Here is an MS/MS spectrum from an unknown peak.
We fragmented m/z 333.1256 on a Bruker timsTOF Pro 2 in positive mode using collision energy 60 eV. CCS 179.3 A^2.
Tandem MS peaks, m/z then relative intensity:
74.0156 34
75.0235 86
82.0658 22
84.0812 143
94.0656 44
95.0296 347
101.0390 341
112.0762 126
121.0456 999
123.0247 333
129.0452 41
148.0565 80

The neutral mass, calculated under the [M+H]+ assumption, is 333.1256 - 1.0073 = 332.1183 Da.
formula_candidates=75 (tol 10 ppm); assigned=C17H17FN2O4; error=+3.3 ppm; rdbe=10
How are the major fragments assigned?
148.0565 C9H7FN+, loss of C8H11NO4
112.0762 C6H10NO+, loss of C11H8FNO3
95.0296 C6H4F+, loss of C11H14N2O4
94.0656 C6H8N+, loss of C11H10FNO4
84.0812 C5H10N+, loss of C12H8FNO4; tetrahydropyridinium (piperidine type)
74.0156 C6H2+, loss of C11H16FN2O4
Portions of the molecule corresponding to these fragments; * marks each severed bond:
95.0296 *c1ccc(F)cc1
84.0812 *C1CCN(*)CC1
74.0156 *c1ccc(*)cc1
Everything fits O=C(O)C1CCN(C(=O)Cc2coc(-c3ccc(F)cc3)n2)CC1, a C17H17FN2O4 molecule.
